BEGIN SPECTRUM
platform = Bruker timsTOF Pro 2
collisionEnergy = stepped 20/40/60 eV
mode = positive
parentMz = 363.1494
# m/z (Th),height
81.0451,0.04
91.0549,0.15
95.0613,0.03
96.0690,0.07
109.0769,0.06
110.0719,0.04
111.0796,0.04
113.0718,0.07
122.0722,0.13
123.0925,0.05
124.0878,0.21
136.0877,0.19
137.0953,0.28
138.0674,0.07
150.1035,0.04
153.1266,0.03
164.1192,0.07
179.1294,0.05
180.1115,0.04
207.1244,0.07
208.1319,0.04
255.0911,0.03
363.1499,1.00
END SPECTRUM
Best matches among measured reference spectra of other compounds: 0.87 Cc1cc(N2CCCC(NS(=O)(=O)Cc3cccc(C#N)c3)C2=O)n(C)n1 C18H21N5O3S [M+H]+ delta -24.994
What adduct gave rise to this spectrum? [M+H]+
Which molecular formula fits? C17H22N4O3S
State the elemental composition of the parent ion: C17H23N4O3S+
Best-matching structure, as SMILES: c1ccc(CS(=O)(=O)NC2CCCN(c3cc(C)nn3C)C2=O)cc1
